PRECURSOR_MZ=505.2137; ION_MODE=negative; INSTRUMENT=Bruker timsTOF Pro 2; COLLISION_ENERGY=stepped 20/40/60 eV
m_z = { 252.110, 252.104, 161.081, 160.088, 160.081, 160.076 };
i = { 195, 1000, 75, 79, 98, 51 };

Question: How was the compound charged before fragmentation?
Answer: [2M-H]-
Question: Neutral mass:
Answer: 253.1114
Question: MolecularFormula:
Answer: C13H16FNO3
Question: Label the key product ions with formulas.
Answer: 252.104 C13H15FNO3-; 160.076 C10H10NO-
Question: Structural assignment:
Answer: CC(NC(=O)C(C)(C)c1ccccc1F)C(=O)O
